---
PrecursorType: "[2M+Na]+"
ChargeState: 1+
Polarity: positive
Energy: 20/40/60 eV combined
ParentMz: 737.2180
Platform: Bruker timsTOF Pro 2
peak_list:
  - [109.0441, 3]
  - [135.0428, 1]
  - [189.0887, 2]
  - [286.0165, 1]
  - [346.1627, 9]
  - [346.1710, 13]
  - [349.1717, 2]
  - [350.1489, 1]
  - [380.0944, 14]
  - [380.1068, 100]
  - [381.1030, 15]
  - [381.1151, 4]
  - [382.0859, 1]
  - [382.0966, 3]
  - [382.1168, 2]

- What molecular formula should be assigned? C18H19N3O3S
- Parent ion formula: C36H38N6NaO6S2+
- Structure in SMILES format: c1(C#N)ccc(CS(=O)(=O)N(C)CC(=O)Nc2ccccc2C)cc1
